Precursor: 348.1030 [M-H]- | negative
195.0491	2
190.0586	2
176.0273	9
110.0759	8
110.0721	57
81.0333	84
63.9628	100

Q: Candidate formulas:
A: C16H19N3O4S (+1.9 ppm), C17H12FN7O (+4.4 ppm), C17H20NO5P (+6.8 ppm); 85 CHNOPSFCl formulas within 10 ppm
Q: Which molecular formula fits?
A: C16H19N3O4S
Q: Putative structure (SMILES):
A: CCn1cc(NS(=O)(=O)c2cc(C(=O)O)cc3c2CCCC3)cn1
Q: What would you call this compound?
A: 4-[(1-ethyl-1H-pyrazol-4-yl)sulfamoyl]-5,6,7,8-tetrahydronaphthalene-2-carboxylic acid
Q: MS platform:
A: Bruker timsTOF Pro 2
Q: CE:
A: 60 eV
Q: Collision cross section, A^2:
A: 180.4
